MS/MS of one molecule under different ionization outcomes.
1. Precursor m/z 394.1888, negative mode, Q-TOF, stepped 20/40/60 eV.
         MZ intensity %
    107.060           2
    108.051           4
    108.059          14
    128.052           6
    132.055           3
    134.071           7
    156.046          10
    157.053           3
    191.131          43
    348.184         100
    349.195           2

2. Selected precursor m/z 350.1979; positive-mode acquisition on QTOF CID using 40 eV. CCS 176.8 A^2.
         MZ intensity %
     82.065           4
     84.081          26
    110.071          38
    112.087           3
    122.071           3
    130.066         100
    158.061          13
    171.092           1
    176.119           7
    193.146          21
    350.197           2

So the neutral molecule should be 349.1906 from 394.1888 as [M+HCOO]-; 349.1906 from 350.1979 as [M+H]+.
1. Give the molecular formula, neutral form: C20H23N5O
2. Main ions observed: from the [M+HCOO]- precursor, 348.184 C20H22N5O-; 191.131 C10H15N4-; 156.046 C10H6NO-; 128.052 C9H6N-; 108.059 C5H6N3-
3. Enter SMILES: c1ccc2[nH]cc(CC(=O)N3CCC(Nc4ccc(C)nn4)CC3)c2c1
